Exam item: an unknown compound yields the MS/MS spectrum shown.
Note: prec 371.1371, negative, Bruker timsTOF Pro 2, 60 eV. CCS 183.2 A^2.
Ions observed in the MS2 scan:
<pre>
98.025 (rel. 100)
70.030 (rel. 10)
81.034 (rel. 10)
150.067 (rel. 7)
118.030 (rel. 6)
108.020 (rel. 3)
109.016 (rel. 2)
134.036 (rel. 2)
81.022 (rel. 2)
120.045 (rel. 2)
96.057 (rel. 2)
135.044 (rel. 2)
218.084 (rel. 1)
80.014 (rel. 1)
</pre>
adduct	[M-H]-
formula	C18H20N4O5
smiles	C(=O)(Nc1ccn(CC(=O)O)n1)C1CC(=O)N(Cc2ccc(OC)cc2)C1
